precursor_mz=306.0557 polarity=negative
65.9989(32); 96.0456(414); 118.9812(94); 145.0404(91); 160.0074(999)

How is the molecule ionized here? [M-H]-. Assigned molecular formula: C13H13N3O4S. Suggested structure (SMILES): O=C1CN(S(=O)(=O)c2c(C)noc2C)c2ccccc2N1. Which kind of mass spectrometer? Bruker timsTOF Pro 2. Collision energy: 20/40/60 eV combined. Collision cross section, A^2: 156.8.
